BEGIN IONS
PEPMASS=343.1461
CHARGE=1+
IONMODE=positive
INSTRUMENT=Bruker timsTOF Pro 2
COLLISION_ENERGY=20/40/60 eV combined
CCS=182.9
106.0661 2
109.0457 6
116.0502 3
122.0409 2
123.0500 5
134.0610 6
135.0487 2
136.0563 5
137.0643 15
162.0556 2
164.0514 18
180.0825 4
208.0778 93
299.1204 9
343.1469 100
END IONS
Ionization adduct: [M+H]+. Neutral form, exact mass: 342.1380. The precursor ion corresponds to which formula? C19H20FN2O3+. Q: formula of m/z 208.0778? C11H11FNO2+. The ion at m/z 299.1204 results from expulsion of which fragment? C2H4O. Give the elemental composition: C19H19FN2O3. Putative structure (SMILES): c1(N2CCOCC2)ccc(C(=O)N2CCOc3ccccc32)cc1F.
